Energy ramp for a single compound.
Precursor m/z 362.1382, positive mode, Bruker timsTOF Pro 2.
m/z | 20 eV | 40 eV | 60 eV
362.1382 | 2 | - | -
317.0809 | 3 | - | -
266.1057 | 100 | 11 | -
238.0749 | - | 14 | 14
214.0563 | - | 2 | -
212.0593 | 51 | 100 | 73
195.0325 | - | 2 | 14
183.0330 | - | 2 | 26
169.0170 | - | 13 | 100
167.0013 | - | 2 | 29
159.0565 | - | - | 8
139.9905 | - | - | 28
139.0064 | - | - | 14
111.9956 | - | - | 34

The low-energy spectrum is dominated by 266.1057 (C13H17ClN3O+), the high-energy spectrum by 169.0170 (C7H6ClN2O+).
Adduct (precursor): [M+H]+. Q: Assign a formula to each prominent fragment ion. 266.1057 C13H17ClN3O+, 238.0749 C11H13ClN3O+, 212.0593 C9H11ClN3O+, 195.0325 C9H8ClN2O+, 183.0330 C8H8ClN2O+, 169.0170 C7H6ClN2O+, 167.0013 C7H4ClN2O+, 139.9905 C6H3ClNO+. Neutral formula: C17H20ClN5O2. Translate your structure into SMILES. CN(C)C(=O)c1cnc(N2CCC(Oc3cnccn3)CC2)c(Cl)c1. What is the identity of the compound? 5-chloro-N,N-dimethyl-6-[4-(pyrazin-2-yloxy)piperidin-1-yl]pyridine-3-carboxamide.
